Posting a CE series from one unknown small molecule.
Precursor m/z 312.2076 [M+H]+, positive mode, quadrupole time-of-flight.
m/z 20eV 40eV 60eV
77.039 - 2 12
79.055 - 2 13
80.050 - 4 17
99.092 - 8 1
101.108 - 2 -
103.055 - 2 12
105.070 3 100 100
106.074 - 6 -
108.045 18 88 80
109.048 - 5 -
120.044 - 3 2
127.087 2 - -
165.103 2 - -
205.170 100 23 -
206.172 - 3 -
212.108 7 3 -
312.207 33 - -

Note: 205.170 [C13H21N2+] is the top peak at low CE, replaced by 105.070 [C8H9+] once the energy is high.
Annotate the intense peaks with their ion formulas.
205.170 C13H21N2+; 108.045 C6H6NO+; 105.070 C8H9+; 103.055 C8H7+; 80.050 C5H6N+; 79.055 C6H7+; 77.039 C6H5+
Top-ranked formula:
C19H25N3O
Give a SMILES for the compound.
Cc1ccccc1CN1CCCN(C(=O)c2c[nH]cc2C)CC1
